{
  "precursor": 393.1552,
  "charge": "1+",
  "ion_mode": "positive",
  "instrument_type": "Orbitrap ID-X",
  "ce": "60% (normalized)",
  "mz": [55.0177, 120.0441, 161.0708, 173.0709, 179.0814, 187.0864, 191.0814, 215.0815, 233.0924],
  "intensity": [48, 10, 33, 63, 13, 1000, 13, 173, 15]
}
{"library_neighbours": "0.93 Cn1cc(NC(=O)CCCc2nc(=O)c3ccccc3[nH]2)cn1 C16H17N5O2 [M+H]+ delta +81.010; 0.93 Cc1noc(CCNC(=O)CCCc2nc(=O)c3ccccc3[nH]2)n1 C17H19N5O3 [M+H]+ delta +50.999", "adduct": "[M+H]+", "neutral_mass": "392.1485", "candidate_formulas": "C21H20N4O4 (-1.4 ppm), C23H27Cl2F (+1.4 ppm), C15H25ClF4N2O3 (-2.7 ppm), C12H19F3N10S (+3.1 ppm), C14H25FN6O2S2 (+3.8 ppm); 67 CHNOPSFCl formulas within 5 ppm", "formula": "C21H20N4O4", "rdbe": "14", "smiles": "C(CCc1nc(=O)c2ccccc2[nH]1)C(=O)Nc1ccc2c(c1)OCC(=O)N2C"}
